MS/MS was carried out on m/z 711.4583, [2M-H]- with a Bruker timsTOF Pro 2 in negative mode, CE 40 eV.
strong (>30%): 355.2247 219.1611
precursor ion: C38H55N12O2-
formula: C19H28N6O
groups: amide, pyrrolidine, pyrazole
smiles: Cc1c(CC(=O)N2CC(c3nc(C(C)C)n[nH]3)C(C3CC3)C2)cnn1C
